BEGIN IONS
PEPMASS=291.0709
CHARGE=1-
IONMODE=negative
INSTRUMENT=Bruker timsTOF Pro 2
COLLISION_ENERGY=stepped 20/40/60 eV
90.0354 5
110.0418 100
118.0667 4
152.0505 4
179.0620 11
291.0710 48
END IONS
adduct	[M-H]-
precursor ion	C15H13ClFN2O-
formula	C15H14ClFN2O
rdbe	9
smiles	O=C(CNCc1ccccc1Cl)Nc1ccc(F)cc1
